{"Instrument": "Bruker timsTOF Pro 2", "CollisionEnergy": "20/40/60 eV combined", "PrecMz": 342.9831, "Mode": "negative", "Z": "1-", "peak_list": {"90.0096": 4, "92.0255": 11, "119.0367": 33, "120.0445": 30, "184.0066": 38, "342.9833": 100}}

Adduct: [M-H]-
Precursor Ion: C12H9Cl2N4O2S-
Formula: C12H10Cl2N4O2S
Groups: aniline nitrogen, nitrile, sulfonamide, benzene ring, pyrazole, aryl chloride
Smiles: Cn1cc(C#N)c(NS(=O)(=O)Cc2ccc(Cl)cc2Cl)n1
